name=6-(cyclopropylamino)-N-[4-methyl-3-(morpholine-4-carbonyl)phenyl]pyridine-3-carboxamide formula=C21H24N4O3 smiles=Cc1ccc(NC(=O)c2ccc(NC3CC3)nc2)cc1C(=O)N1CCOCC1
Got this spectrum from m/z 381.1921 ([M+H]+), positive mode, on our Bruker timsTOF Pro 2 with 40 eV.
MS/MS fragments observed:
minor (≤ 5 %) at m/z 121.0404 [C6H5N2O+] / 134.0609 [C8H8NO+].
moderate (5–30 %) at m/z 133.0767 [C8H9N2+] / 251.1064 / 266.1298 [C16H16N3O+] / 267.1259 [C15H15N4O+].
major (> 30 %) at m/z 161.0717 [C9H9N2O+] / 294.1247 [C17H16N3O2+].
